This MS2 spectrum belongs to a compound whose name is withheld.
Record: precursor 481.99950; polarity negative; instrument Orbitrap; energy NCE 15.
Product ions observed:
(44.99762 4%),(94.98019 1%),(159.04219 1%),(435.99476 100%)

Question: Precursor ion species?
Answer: [M+HCOO]-
Question: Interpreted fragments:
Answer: 435.99476 C15H14BrF3N3O2S-
Question: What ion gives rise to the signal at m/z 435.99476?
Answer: C15H14BrF3N3O2S-
Question: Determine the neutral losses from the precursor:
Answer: CH2O2 (formic acid from the adduct) to 435.99476
Question: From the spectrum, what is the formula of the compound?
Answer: C15H15BrF3N3O2S
Question: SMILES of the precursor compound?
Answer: O=S(=O)(Cc1ccc(C(F)(F)F)cc1)N1CC(Cn2cc(Br)cn2)C1
